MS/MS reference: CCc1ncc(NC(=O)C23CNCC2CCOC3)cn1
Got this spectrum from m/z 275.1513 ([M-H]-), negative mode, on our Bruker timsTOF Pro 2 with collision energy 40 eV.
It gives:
275.152/6 (C14H19N4O2-); 232.108/8 (C12H14N3O2-); 202.100/5 (C11H12N3O-); 122.073/100 (C6H8N3-); 111.046/3 (C6H7O2-); 107.049/14 (C7H7O-)
